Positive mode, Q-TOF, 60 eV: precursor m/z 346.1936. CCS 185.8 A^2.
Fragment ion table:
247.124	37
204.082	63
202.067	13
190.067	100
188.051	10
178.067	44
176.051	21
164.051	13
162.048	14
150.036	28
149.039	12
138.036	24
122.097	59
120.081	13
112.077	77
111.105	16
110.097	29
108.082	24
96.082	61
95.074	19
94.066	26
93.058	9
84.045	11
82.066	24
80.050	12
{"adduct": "[M+H]+", "formula": "C19H24FN3O2", "smiles": "CC(C)N1CCC(N2CCC(c3noc4cc(F)ccc34)CC2)C1=O"}
